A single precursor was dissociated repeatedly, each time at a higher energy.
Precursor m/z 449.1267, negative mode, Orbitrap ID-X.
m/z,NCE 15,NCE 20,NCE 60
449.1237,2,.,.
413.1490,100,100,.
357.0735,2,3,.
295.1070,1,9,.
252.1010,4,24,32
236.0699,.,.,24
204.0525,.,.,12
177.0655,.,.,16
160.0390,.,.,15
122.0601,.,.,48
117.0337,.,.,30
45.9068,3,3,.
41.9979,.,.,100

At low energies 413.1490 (C25H21N2O4-) dominates the spectrum; 41.9979 (CNO-) does so at high energies.
Adduct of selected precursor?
[M+Cl]-
Main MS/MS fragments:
413.1490 C25H21N2O4-; 204.0525 C10H8N2O3-; 177.0655 C9H9N2O2-; 160.0390 C9H6NO2-; 122.0601 C7H8NO-; 117.0337 C8H5O-; 41.9979 CNO-
What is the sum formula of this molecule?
C25H22N2O4
SMILES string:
COc1cccc(NC(=O)C(Cc2ccccc2)NC(=O)c2cc3ccccc3o2)c1
What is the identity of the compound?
EiM08-08779
